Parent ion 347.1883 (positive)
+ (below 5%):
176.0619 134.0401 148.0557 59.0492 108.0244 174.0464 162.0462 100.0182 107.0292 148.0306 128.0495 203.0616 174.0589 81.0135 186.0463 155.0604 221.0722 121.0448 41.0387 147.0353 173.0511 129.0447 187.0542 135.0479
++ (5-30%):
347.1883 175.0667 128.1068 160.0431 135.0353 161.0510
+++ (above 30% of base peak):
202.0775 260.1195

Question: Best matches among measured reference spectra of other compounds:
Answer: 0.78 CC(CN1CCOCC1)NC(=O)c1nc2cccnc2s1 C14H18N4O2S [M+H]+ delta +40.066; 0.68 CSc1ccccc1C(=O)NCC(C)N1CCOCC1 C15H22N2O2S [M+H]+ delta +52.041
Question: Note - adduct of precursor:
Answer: [M+H]+
Question: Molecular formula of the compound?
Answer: C18H23FN4O2
Question: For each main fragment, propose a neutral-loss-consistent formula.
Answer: 260.1195 C14H15FN3O+, 202.0775 C11H9FN3+, 175.0667 C10H8FN2+, 160.0431 C9H5FN2+, 128.1068 C7H14NO+
Question: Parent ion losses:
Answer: C4H9NO (morpholine) to 260.1195
Question: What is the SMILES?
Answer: Cc1nc2cc(F)cc(C(=O)NC(C)CN3CCOCC3)c2nc1C
Question: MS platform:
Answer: Orbitrap ID-X, MSn scans merged into one pseudo-MS2
Question: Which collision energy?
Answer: stepped or merged NCE 20/30/40/60
